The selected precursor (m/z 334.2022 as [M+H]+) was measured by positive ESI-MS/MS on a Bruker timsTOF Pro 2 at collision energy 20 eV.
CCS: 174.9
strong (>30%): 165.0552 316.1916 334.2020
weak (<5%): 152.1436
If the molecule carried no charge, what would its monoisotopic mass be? 333.1940. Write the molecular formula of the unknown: C19H27NO4. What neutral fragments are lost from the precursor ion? H2O (water) to 316.1916. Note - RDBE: 7. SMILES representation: N1(C(=O)c2c(OC)cccc2OC)CCCC1C1CCCCC1O.
